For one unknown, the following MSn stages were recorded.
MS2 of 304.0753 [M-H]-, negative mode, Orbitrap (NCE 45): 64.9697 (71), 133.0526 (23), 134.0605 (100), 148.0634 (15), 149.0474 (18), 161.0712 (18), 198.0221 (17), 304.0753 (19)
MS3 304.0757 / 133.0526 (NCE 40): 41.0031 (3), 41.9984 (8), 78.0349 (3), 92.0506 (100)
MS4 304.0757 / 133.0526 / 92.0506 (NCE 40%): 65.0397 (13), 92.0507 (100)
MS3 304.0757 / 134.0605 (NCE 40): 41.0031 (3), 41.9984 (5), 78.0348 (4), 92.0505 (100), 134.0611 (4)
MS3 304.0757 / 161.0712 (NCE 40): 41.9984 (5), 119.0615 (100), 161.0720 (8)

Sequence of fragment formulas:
C14H14N3O3S-, minus C6H7N2O2S gives C8H7NO-, minus C2HO gives C6H6N-
C14H14N3O3S-, minus C6H6N2O2S gives C8H8NO-
formula	C14H15N3O3S
smiles	CC(=O)Nc1ccc(S(=O)(=O)NCc2cccnc2)cc1
